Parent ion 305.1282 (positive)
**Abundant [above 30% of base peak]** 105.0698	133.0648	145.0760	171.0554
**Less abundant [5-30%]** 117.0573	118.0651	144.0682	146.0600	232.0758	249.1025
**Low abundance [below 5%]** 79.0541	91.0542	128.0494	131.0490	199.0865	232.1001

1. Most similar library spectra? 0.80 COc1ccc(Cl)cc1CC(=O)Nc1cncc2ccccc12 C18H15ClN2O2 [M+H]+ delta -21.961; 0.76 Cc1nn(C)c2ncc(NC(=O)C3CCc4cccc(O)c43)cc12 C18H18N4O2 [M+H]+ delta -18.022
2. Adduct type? [M+H]+
3. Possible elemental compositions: C19H16N2O2 (-0.8 ppm), C16H20ClF3 (+1.2 ppm), C8H18F2N4O6 (+4.9 ppm), C7H19F2N6O3P (-5.0 ppm); 22 CHNOPSFCl formulas within 5 ppm
4. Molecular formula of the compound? C19H16N2O2
5. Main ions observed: 171.0554 C10H7N2O+; 145.0760 C9H9N2+; 105.0698 C8H9+
6. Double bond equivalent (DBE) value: 13
7. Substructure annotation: amide; benzene ring; pyridine
8. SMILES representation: O=C(Nc1cnc2ccccc2c1)C1CCOc2ccccc21
9. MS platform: Orbitrap ID-X
10. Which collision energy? NCE 60
